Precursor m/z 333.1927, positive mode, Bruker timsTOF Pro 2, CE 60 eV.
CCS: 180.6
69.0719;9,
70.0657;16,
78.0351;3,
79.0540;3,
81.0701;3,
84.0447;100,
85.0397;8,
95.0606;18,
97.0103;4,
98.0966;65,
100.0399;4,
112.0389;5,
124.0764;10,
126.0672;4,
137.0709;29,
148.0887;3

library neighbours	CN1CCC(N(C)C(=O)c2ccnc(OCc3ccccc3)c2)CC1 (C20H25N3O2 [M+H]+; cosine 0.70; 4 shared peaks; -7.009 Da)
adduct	[M+H]+
formula	C17H24N4O3
groups	amide; lactam
smiles	Cc1nc(C2(NC(=O)C3CC(=O)N(C4CCCC4)C3)CCC2)no1
name	1-cyclopentyl-N-[1-(5-methyl-1,2,4-oxadiazol-3-yl)cyclobutyl]-5-oxopyrrolidine-3-carboxamide
